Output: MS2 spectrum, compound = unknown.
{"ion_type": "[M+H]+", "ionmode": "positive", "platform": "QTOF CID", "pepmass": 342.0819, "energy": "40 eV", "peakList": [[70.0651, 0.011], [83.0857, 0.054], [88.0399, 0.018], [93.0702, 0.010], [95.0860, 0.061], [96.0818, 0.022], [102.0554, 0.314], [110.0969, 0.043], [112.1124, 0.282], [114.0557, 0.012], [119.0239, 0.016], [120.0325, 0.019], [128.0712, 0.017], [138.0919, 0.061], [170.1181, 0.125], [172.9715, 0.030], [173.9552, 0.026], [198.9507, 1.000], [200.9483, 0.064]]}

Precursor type [M+H]+; M(neutral) = 342.0819 - 1.0073 = 341.0746 Da.
The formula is C14H20BrN3O2 (+2.2 ppm, RDBE 6).
Consistent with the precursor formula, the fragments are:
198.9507 C6H4BrN2O+, loss of C8H17NO
170.1181 C9H16NO2+, loss of C5H5BrN2
138.0919 C8H12NO+, loss of C6H9BrN2O
112.1124 C7H14N+, loss of C7H7BrN2O2
95.0860 C7H11+, loss of C7H10BrN3O2
Everything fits c1(Br)cnccc1NC(=O)N1CCCC(C)(OC)CC1, a C14H20BrN3O2 molecule.
No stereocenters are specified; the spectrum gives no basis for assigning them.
